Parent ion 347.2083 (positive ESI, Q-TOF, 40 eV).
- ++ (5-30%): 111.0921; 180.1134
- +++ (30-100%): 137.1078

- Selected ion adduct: [M+H]+
- Which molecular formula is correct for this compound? C18H26N4O3
- Write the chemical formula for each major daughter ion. 180.1134 C9H14N3O+; 137.1078 C8H13N2+; 111.0921 C6H11N2+
- The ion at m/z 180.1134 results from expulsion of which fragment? C9H13NO2
- Write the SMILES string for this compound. COc1cccc(OCCNC(=O)NC(C)c2c(C)nn(C)c2C)c1
